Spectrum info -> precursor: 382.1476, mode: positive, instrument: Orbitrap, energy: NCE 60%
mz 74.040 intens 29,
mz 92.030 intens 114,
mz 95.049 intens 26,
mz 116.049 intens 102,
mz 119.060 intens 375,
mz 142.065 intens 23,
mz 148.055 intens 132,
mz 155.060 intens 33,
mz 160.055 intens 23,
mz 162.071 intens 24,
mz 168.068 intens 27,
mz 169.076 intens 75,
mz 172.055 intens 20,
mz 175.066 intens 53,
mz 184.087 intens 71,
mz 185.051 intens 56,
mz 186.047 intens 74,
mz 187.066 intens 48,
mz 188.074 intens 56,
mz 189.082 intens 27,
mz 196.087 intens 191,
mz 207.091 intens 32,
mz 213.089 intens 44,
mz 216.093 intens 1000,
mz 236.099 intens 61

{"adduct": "[M+H]+", "neutral_mass": "381.1401", "formula": "C20H17F2N5O", "precursor_ion": "C20H18F2N5O+", "fragments": "236.099 C12H12F2N3+; 216.093 C12H11FN3+; 213.089 C12H11N3O+; 196.087 C12H10N3+; 186.047 C7H6F2N3O+; 184.087 C11H10N3+; 119.060 C7H7N2+; 116.049 C8H6N+", "smiles": "O=C(Nc1cnn(C)c1C(F)F)C(c1ccccc1)n1cnc2ccccc21"}
